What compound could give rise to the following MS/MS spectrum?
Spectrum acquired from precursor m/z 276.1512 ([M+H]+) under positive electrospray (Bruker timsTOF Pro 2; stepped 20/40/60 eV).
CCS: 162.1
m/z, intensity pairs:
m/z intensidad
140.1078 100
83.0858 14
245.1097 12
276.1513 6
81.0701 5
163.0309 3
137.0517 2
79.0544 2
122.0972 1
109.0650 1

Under [M+H]+, neutral M equals 276.1512 - 1.0073 = 275.1439 Da.
Of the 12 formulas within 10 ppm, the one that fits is C15H18FN3O (+1.9 ppm, RDBE 8).
Sub-formulas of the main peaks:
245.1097 C14H14FN2O+, loss of methylamine (CH5N)
140.1078 C8H14NO+, loss of C7H5FN2
83.0858 C6H11+, loss of C9H8FN3O
81.0701 C6H9+, loss of C9H10FN3O
The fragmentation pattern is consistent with CNC(=O)C1CCC(Nc2cccc(F)c2C#N)CC1, formula C15H18FN3O.
